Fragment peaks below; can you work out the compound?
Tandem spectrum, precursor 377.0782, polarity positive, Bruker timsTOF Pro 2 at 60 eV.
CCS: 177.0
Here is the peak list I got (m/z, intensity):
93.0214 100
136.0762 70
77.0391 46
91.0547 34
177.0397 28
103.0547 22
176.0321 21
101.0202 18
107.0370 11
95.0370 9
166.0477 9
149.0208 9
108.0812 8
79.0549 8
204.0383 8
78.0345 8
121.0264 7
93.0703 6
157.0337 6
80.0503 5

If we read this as [M+H]+, the neutral should be 377.0782 - 1.0073 = 376.0709 Da.
formula_candidates=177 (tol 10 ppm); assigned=C15H15F3N2O4S; error=+1.2 ppm; rdbe=8
Breaking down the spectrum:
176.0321 C7H5F3NO+, loss of C8H11NO3S
136.0762 C8H10NO+, loss of C7H6F3NO3S
108.0812 C7H10N+, loss of C8H6F3NO4S
107.0370 C6H5NO+, loss of C9H11F3NO3S
103.0547 C8H7+, loss of C7H9F3N2O4S
95.0370 C5H5NO+, loss of C10H11F3NO3S
93.0214 C5H3NO+, loss of C10H13F3NO3S
91.0547 C7H7+, loss of C8H9F3N2O4S
77.0391 C6H5+, loss of C9H11F3N2O4S
Annotated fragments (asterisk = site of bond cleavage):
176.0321 *c1ccc(OCC(F)(F)F)nc1
136.0762 *N1CCCC1c1ccco1
107.0370 *COc1ccc(*)cn1
95.0370 *Oc1ccc(*)cn1
Best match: 5-{[2-(furan-2-yl)pyrrolidin-1-yl]sulfonyl}-2-(2,2,2-trifluoroethoxy)pyridine (C15H15F3N2O4S), SMILES c1(C2CCCN2S(=O)(=O)c2ccc(OCC(F)(F)F)nc2)ccco1
